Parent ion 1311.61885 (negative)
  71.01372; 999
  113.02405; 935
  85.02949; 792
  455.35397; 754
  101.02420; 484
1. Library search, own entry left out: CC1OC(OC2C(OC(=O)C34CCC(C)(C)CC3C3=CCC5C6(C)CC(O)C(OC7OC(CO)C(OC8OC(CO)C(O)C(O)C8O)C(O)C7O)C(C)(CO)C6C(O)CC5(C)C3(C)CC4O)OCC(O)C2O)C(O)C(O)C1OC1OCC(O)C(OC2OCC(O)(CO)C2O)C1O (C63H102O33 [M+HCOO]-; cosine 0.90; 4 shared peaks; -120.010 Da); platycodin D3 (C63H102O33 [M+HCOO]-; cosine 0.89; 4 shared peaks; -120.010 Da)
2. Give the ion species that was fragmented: [M+HCOO]-
3. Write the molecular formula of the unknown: C60H98O28
4. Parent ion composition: C61H99O30-
5. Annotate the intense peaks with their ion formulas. 113.02405 C5H5O3-, 101.02420 C4H5O3-, 85.02949 C4H5O2-, 71.01372 C3H3O2-
6. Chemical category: Prenol lipids
7. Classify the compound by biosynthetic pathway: Terpenoids > Triterpenoids > Oleanane triterpenoids
8. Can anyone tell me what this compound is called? Congmunoside X
9. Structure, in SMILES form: CC1(C)CCC2(C(=O)OC3OC(CO)C(O)C(O)C3O)CCC3(C)C(=CCC4C5(C)CCC(OC6OC(CO)C(O)C(OC7OC(CO)C(O)C(OC8OC(CO)C(O)C(O)C8O)C7O)C6OC6OC(CO)C(O)C(O)C6O)C(C)(C)C5CCC43C)C2C1
10. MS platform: Orbitrap ID-X
11. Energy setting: stepped or merged NCE 15/20/60
